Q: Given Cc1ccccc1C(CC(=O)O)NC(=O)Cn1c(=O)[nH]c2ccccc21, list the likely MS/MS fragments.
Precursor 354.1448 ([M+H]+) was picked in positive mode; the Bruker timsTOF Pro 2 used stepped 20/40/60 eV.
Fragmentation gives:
# strong (> 30 %)
147.056 [C8H7N2O+]	121.065 [C8H9O+]	93.070 [C7H9+]	175.050 [C9H7N2O2+]	192.077 [C9H10N3O2+]	119.061 [C7H7N2+]	120.081 [C8H10N+]
# medium (5–30 %)
145.065 [C10H9O+]	91.054 [C7H7+]	77.039 [C6H5+]	294.123 [C17H16N3O2+]	163.076 [C10H11O2+]
